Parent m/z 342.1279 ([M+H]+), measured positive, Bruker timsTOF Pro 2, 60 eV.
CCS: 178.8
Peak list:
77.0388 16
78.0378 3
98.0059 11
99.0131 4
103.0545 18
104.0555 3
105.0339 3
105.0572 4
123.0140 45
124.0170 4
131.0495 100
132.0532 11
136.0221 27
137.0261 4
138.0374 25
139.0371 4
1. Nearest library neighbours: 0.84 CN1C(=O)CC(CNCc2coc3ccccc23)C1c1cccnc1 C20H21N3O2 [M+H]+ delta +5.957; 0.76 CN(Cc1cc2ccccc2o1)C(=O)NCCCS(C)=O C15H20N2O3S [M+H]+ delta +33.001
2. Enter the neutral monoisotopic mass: 341.1198
3. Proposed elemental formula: C18H19N3O2S
4. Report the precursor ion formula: C18H20N3O2S+
5. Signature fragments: 77.0388 = phenyl
6. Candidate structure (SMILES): CN(Cc1cc2ccccc2o1)C(=O)NC(c1nccs1)C1CC1
